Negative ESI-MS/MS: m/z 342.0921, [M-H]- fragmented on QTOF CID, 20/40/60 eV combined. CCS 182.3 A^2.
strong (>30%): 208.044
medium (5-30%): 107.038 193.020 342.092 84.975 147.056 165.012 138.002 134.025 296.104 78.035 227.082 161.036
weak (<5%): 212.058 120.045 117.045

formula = C17H17N3O3S
smiles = COc1ccc(NC(=O)C2CSCN2C(=O)c2ccncc2)cc1
